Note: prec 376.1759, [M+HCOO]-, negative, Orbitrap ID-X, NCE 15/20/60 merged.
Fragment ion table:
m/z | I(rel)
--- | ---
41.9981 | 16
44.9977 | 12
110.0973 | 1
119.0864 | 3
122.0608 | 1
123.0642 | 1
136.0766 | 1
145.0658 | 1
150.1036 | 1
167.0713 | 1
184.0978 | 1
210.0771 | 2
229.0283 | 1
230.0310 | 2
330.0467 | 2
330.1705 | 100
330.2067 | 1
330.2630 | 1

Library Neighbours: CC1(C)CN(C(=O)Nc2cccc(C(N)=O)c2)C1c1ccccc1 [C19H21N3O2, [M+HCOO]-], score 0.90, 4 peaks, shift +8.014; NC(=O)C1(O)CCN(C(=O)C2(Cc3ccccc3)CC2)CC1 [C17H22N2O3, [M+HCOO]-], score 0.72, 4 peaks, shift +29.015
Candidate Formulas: C9H23F2N7O4 (-0.8 ppm), C13H26N5O3P (+1.1 ppm), C19H25NO4 (-2.0 ppm), C20H26FNS (+2.1 ppm), C12H25N7O2S (-4.1 ppm); 14 CHNOPSFCl formulas within 5 ppm
Formula: C19H25NO4
Groups: carboxylic acid, amide, benzene ring
Smiles: CCc1ccccc1CC(=O)NC1CCOC2(C1)CC(C(=O)O)C2
